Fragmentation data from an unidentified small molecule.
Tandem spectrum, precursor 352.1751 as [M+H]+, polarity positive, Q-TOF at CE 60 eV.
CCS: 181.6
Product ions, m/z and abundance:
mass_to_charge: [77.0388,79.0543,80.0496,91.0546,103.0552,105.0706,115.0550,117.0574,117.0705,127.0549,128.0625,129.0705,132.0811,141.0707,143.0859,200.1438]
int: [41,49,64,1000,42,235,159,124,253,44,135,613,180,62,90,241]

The [M+H]+ assignment implies a neutral mass of 352.1751 - 1.0073 = 351.1678 Da.
Accurate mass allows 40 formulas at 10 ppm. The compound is C17H20F3N5 (+2.1 ppm, 9 rings plus double bonds).
Taking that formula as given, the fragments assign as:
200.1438 C14H18N+, loss of C3H3F3N4
132.0811 C9H10N+, loss of C8H11F3N4
129.0705 C10H9+, loss of C7H12F3N5
117.0705 C9H9+, loss of C8H12F3N5
115.0550 C9H7+, loss of C8H14F3N5
105.0706 C8H9+, loss of C9H12F3N5
91.0546 C7H7+, loss of C10H14F3N5; benzyl/tropylium
Fragmentation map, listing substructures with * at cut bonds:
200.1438 *CN1CC(c2ccccc2)C2CCCC21
105.0706 *CC(*)c1ccccc1
91.0546 *C(*)c1ccccc1
What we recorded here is 5-({3-phenyl-octahydrocyclopenta[b]pyrrol-1-yl}methyl)-1-(2,2,2-trifluoroethyl)-1H-1,2,3,4-tetrazole, with formula C17H20F3N5 and SMILES FC(F)(F)Cn1nnnc1CN1CC(c2ccccc2)C2CCCC21.
